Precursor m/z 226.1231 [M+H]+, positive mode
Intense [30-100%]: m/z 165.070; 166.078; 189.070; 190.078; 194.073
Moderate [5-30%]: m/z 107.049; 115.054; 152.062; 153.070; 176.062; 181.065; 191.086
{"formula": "C15H15NO", "smiles": "NC1CC1c1ccc(-c2cccc(O)c2)cc1", "name": "OG-L002", "instrument": "Orbitrap ID-X", "collision_energy": "60% (normalized)"}
